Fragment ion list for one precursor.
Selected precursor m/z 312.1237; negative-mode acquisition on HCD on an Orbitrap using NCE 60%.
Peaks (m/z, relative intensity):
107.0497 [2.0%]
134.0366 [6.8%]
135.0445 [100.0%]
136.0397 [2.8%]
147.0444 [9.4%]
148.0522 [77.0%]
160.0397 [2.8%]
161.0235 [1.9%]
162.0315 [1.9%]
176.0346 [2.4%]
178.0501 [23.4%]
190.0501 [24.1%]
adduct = [M-H]-
neutral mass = 313.1314
precursor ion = C18H18NO4-
fragments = 190.0501 C10H8NO3-, 178.0501 C9H8NO3-, 148.0522 C9H8O2-, 147.0444 C9H7O2-, 135.0445 C8H7O2-
formula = C18H19NO4
rdbe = 10
groups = amide; phenol; methoxy; benzene ring
name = N-Caffeoyl O-methyltyramine
smiles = COc1ccc(CCNC(=O)C=Cc2ccc(O)c(O)c2)cc1
